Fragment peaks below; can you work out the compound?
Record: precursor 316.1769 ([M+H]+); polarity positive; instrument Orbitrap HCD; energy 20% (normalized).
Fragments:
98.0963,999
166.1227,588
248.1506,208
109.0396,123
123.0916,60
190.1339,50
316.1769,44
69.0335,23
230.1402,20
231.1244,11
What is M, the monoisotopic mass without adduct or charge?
315.1695
Q: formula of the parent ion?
C16H22N5O2+
Which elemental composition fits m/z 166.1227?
C10H16NO+
Molecular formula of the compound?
C16H21N5O2
Annotation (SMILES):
Cn1cc(-c2nc(C3CCCCCN3C(=O)C3CC3)no2)cn1
